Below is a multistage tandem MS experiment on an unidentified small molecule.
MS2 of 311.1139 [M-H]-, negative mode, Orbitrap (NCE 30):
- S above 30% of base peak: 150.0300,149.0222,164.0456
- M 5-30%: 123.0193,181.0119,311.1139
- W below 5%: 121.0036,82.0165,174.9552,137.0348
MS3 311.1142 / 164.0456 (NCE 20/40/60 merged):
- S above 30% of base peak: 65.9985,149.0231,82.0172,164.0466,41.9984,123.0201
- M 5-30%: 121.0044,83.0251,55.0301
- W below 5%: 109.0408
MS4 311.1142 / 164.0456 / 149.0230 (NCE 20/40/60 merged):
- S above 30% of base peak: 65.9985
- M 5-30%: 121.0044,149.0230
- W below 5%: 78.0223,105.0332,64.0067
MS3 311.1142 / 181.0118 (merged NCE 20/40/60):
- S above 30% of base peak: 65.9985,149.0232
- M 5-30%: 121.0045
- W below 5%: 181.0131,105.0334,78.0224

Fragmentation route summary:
C16H15N4O3-, minus C9H9NO gives C7H6N3O2-, minus CH3 gives C6H3N3O2-
Molecular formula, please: C16H16N4O3. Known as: N-(2,6-DIMETHYLPHENYL)-2-{3-METHYL-4-OXO-4H,5H-[1,2]OXAZOLO[5,4-D]PYRIMIDIN-5-YL}ACETAMIDE. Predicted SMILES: Cc1cccc(C)c1NC(=O)Cn1cnc2onc(C)c2c1=O.
